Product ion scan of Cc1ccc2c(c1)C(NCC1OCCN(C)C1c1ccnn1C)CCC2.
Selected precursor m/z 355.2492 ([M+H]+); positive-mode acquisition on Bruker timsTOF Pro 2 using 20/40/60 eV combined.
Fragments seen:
peak_mz | 91.0544 | 100.0759 | 105.0702 | 115.0546 | 117.0702 | 125.0715 | 129.0703 | 130.0782 | 143.0859 | 145.1018 | 182.1295 | 211.1560
intensity | 23 | 50 | 167 | 22 | 52 | 170 | 36 | 125 | 31 | 1000 | 142 | 267
